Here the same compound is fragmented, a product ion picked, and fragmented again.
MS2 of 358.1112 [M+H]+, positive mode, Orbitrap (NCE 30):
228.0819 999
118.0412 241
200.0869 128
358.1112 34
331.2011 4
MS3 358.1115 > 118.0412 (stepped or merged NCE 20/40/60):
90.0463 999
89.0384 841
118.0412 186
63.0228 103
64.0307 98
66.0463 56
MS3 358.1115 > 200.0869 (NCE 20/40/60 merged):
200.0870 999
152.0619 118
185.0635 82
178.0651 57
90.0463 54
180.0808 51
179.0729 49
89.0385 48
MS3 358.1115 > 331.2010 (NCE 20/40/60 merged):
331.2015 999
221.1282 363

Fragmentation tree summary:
C19H18ClFN3O+ -(C6H7ClN2O)-> C13H11FN+
Question: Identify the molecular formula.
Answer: C19H17ClFN3O
Question: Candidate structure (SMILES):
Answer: Cc1nn(Cc2ccc(C(=O)Nc3ccccc3F)cc2)c(C)c1Cl
